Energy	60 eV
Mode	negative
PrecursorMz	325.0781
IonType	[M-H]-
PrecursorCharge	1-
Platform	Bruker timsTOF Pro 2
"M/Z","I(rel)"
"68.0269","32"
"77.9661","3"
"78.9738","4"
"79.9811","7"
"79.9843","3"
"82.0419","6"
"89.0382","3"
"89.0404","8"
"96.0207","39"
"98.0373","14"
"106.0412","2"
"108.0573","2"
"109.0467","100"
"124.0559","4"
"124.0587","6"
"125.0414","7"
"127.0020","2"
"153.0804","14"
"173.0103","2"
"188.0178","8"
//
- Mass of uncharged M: 326.0849
- Which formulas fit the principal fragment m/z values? 188.0178 C10H6NOS-; 109.0467 C7H6F-; 96.0207 C3H2N3O-; 79.9811 H2NO2S-; 68.0269 C2H2N3-
- Which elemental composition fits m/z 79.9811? H2NO2S-
- Molecular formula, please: C13H15FN4O3S
- Propose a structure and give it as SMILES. Cc1ccc(F)cc1S(=O)(=O)NC1CCOC1c1ncn[nH]1
